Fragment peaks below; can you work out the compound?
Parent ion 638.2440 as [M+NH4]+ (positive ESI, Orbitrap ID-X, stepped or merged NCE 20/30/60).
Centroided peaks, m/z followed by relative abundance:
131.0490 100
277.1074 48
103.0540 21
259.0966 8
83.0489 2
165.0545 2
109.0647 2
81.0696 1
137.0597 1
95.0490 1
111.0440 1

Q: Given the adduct [M+NH4]+, what is the neutral mass? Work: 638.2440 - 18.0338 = 620.2102 Da.
Candidates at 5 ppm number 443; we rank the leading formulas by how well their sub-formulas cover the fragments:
C28H38F2O11S -0.2 ppm, 100%
C24H29FN10O9 -0.2 ppm, 100%
C30H36O14 -0.5 ppm, 100%
Fragment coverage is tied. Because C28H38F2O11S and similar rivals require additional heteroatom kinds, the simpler C30H36O14 is chosen (-0.5 ppm; RDBE 13).
Fragment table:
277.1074 C15H17O5+, loss of C15H23NO9
259.0966 C15H15O4+, loss of C15H25NO10
131.0490 C9H7O+, loss of C21H33NO13
103.0540 C8H7+, loss of C22H33NO14
Bond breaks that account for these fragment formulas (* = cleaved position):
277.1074 *C1OC(C)C(O)C(O)C1OC(=O)C=Cc1ccccc1
131.0490 *C(=O)C=Cc1ccccc1
103.0540 *C=Cc1ccccc1
Solution: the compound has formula C30H36O14 and SMILES C1(OC(=O)C=Cc2ccccc2)C(OC23C=COC(OC4OC(CO)C(O)C(O)C4O)C2C(C)=CC3=O)OC(C)C(O)C1O.
Chemical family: Prenol lipids / Terpene glycosides
